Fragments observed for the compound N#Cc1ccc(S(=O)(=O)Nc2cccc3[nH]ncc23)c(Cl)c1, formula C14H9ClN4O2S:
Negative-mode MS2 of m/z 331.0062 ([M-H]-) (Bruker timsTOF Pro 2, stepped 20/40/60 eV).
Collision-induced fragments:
115.0298 : 34 C7H3N2-, 131.0485 : 51, 132.0561 : 57 C7H6N3-, 202.0535 : 33, 203.0584 : 135, 204.0573 : 61, 230.0594 : 67, 231.0674 : 465,
238.0300 : 40, 267.0440 : 456, 295.0288 : 180 C14H7N4O2S-, 331.0059 : 999 C14H8ClN4O2S-
Collision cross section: 169.1
